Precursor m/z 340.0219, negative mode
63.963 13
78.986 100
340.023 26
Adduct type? [M-H]-
What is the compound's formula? C15H13ClFNO3S
Fragmentation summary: 78.986 CH3O2S-; 63.963 O2S-
Equivalents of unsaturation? 9
Structure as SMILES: CS(=O)(=O)Cc1ccc(NC(=O)c2ccccc2Cl)cc1F
Which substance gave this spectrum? 2-chloro-N-[3-fluoro-4-(methanesulfonylmethyl)phenyl]benzamide
Which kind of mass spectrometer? Bruker timsTOF Pro 2
Which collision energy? 20 eV
CCS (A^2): 178.2
